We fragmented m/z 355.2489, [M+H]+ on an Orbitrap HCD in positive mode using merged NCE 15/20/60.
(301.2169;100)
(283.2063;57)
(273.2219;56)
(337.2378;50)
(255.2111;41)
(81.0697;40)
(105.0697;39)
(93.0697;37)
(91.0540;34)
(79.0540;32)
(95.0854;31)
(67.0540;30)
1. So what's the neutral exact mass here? 354.2406
2. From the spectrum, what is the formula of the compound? C20H34O5
3. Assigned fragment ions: 337.2378 C20H33O4+; 301.2169 C20H29O2+; 283.2063 C20H27O+; 273.2219 C19H29O+; 255.2111 C19H27+
4. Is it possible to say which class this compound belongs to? Lipids and lipid-like molecules > Prenol lipids > Diterpenoids
5. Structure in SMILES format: OCCC(CO)CCC1(C)C(C)CCC2(CO)C(C(=O)O)=CCCC21
